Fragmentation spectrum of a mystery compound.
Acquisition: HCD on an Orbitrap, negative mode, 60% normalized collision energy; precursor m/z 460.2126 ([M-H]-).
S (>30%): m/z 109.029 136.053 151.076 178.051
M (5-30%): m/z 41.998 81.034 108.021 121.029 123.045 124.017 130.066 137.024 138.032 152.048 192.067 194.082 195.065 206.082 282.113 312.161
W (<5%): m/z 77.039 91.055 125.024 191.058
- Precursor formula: C28H30NO5-
- Propose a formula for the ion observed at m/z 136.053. C8H8O2-
- Give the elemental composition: C28H31NO5
- What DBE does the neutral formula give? 14
- Give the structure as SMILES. COc1cc(C(=O)N(CCCc2ccccc2)Cc2ccc(CC(=O)O)cc2)cc(OC)c1C
